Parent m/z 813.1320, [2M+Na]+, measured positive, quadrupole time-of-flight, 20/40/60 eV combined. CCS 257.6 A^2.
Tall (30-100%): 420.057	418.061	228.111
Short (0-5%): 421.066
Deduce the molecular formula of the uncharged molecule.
C17H18ClN3O4S
